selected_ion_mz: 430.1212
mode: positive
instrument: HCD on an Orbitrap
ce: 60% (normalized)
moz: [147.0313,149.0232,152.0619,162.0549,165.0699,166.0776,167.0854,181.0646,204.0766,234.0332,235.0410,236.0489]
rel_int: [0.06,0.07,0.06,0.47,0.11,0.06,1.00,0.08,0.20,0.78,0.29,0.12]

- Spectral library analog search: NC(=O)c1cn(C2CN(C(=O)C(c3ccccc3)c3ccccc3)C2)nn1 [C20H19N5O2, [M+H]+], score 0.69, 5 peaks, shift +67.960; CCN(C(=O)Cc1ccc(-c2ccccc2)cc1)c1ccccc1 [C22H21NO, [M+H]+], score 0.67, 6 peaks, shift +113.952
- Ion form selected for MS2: [M+H]+
- what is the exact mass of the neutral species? 429.1147
- What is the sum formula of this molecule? C24H19N3O3S
- Give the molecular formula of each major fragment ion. 236.0489 C10H10N3O2S+, 234.0332 C10H8N3O2S+, 204.0766 C10H10N3O2+, 181.0646 C13H9O+, 167.0854 C13H11+, 166.0776 C13H10+, 165.0699 C13H9+, 152.0619 C12H8+
- Give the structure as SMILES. Cn1c(SCC(=O)c2ccc(-c3ccccc3)cc2)nnc1-c1ccc2c(c1)OCO2
